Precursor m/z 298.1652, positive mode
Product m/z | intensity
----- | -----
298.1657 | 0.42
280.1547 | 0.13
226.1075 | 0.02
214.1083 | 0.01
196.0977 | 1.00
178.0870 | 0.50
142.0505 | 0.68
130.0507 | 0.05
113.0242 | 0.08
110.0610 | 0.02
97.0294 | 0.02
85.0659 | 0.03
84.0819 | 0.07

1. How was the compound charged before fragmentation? [M+H]+
2. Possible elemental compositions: C15H23NO5 (+1.0 ppm), C16H24FNOS (+5.6 ppm), C13H28FNOS2 (-5.8 ppm), C13H20FN5O2 (-7.3 ppm), C13H22F3NO3 (+9.2 ppm); 18 CHNOPSFCl formulas within 10 ppm
3. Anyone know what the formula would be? C15H23NO5
4. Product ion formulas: 280.1547 C15H22NO4+; 196.0977 C10H14NO3+; 178.0870 C10H12NO2+; 142.0505 C6H8NO3+; 113.0242 C5H5O3+
5. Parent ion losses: H2O (water) to 280.1547
6. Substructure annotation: carboxylic acid; amide; piperidine
7. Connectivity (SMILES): O=C(O)C1(C(=O)N2CCC(OCC3CCCO3)CC2)CC1
8. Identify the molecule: 1-{4-[(oxolan-2-yl)methoxy]piperidine-1-carbonyl}cyclopropane-1-carboxylic acid
9. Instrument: Bruker timsTOF Pro 2
10. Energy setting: 20 eV
11. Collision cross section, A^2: 163.6
